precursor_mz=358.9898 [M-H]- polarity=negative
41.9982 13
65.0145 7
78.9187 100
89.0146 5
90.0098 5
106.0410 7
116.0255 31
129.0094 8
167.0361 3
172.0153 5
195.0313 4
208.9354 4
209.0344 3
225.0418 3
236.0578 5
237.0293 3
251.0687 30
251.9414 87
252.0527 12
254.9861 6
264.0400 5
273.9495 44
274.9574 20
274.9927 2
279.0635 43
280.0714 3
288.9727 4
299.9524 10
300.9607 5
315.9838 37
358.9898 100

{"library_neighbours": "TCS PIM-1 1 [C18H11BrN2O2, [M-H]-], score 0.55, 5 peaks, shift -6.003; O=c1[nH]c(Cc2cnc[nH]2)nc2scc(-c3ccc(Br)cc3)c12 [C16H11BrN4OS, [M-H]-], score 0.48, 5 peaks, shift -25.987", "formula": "C13H9BrN6O2", "precursor_ion": "C13H8BrN6O2-", "neutral_losses": "BrH (hydrogen bromide) to 279.0635", "diagnostic_ions": "78.9187 = bromide; 41.9982 = cyanate", "smiles": "c1c(Br)cc2[nH]c(=O)[nH]c2c1-c1nc(-c2cnn(C)c2)no1", "name": "6-bromo-4-[3-(1-methyl-1H-pyrazol-4-yl)-1,2,4-oxadiazol-5-yl]-2,3-dihydro-1H-1,3-benzodiazol-2-one", "instrument": "Orbitrap ID-X, MSn scans merged into one pseudo-MS2", "collision_energy": "NCE 20/30/40/60 merged"}
